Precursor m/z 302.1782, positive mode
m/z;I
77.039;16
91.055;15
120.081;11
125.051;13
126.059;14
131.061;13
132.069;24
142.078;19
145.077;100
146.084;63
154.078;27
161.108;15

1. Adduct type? [M+H]+
2. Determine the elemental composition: C16H20FN5
3. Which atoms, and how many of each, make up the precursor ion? C16H21FN5+
4. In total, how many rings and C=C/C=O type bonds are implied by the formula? 9
5. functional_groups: piperidine, pyrimidine, aryl fluoride
6. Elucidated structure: Cc1nccc(C2CCCN(c3nc(C)nc(C)c3F)C2)n1
7. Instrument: Bruker timsTOF Pro 2
8. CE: 60 eV
9. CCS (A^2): 166.3
